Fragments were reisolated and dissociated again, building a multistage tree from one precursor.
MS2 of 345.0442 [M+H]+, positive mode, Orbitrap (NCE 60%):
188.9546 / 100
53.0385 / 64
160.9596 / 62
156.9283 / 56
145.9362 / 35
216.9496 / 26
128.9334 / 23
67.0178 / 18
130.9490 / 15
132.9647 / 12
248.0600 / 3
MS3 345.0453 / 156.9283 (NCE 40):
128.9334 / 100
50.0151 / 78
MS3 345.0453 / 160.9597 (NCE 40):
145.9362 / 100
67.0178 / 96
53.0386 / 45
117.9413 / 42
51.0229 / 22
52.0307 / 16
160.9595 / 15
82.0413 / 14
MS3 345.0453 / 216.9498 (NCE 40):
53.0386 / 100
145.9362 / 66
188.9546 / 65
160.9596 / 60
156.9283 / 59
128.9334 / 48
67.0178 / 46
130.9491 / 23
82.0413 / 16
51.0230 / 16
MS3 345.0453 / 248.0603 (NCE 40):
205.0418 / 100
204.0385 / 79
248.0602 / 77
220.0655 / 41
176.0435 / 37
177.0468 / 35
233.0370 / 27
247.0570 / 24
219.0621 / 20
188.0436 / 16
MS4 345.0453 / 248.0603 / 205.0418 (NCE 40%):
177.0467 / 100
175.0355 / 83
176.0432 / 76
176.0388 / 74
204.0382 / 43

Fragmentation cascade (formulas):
C13H18BrN2O4+, minus C8H16N2O3 gives C5H2BrO+
C13H18BrN2O4+, minus C8H12N2O3 gives C5H6BrO+
C13H18BrN2O4+, minus C6H12N2O gives C7H6BrO3+
1. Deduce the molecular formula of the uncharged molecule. C13H17BrN2O4
2. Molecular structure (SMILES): COC(=O)c1cc(Br)oc1CN1CCN(C(C)=O)CC1
